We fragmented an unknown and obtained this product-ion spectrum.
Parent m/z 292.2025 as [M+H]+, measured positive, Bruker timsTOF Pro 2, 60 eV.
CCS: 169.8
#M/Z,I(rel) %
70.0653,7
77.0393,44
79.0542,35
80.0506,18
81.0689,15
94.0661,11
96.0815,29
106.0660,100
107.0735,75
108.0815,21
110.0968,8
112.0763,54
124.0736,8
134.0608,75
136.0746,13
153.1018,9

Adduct [M+H]+ -> M = 292.2025 - 1.0073 = 291.1952 Da
8 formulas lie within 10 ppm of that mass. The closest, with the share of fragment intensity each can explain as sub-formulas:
C9H25N9S -0.5 ppm, 56%
C16H25N3O2 +1.9 ppm, 96%
C11H26ClN7 +4.8 ppm, 36%
C9H22FN9O +7.2 ppm, 58%
Most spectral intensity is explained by C16H25N3O2; it sits at +1.9 ppm with RDBE 6.
Taking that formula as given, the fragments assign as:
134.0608 C8H8NO+, loss of C8H18N2O
112.0763 C6H10NO+, loss of C10H16N2O
108.0815 C7H10N+, loss of C9H16N2O2
107.0735 C7H9N+, loss of C9H17N2O2
106.0660 C7H8N+, loss of C9H18N2O2
96.0815 C6H10N+, loss of C10H16N2O2
80.0506 C5H6N+, loss of C11H20N2O2
79.0542 C6H7+, loss of C10H19N3O2
77.0393 C6H5+, loss of C10H21N3O2
Each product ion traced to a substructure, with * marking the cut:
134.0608 *C(=O)Cc1ccc(C)nc1
108.0815 *Cc1ccc(C)nc1
107.0735 *Cc1ccc(C)nc1
106.0660 *Cc1ccc(C)nc1
Answer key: 1-[4-(2-hydroxybutyl)piperazin-1-yl]-2-(6-methylpyridin-3-yl)ethan-1-one (C16H25N3O2); SMILES CCC(O)CN1CCN(C(=O)Cc2ccc(C)nc2)CC1
